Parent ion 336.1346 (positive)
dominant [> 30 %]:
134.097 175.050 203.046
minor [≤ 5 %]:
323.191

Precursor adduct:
[M+H]+
Possible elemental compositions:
C19H17N3O3 (+1.0 ppm), C9H23F2N5O2S2 (+3.6 ppm), C12H22FN5OS2 (+7.0 ppm); 60 CHNOPSFCl formulas within 10 ppm
Chemical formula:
C19H17N3O3
Which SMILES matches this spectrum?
Cc1cccc2c1CCN2C(=O)Cn1c(=O)[nH]c2ccccc2c1=O
Instrument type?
Bruker timsTOF Pro 2
Energy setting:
20 eV
Collision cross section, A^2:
258.0
